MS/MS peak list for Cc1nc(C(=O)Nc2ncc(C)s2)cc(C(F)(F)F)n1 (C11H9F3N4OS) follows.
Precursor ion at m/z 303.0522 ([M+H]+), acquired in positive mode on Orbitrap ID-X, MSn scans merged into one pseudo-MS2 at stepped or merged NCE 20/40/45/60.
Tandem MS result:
44.9794;36
66.0337;6
68.9945;10
69.0446;5
70.0286;5
73.0105;44
93.0446;25
113.0508;12
141.0115;92
161.0320;28
163.0476;83
303.0523;100
